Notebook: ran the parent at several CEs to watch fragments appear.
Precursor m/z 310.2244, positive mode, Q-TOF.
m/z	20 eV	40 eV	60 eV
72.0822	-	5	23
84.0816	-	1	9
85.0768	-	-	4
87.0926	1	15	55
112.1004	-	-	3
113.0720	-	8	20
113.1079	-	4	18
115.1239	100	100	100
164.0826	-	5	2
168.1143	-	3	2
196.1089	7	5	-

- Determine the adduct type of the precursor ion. [M+H]+
- Identify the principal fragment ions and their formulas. 115.1239 C6H15N2+, 113.1079 C6H13N2+, 113.0720 C5H9N2O+, 87.0926 C4H11N2+, 72.0822 C4H10N+
- Give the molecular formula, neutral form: C15H27N5O2
- What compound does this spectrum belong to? N-[1-(2-methoxyethyl)-3,5-dimethyl-1H-pyrazol-4-yl]-4-methyl-1,4-diazepane-1-carboxamide
- Best-matching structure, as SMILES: COCCn1nc(C)c(NC(=O)N2CCCN(C)CC2)c1C
